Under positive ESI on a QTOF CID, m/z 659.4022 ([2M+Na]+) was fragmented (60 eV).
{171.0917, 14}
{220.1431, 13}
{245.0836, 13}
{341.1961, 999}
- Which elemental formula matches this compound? C17H26N4O2
- Annotated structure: CC1OCCCC1C(=O)N1CCN(c2cc(C3CC3)n[nH]2)CC1
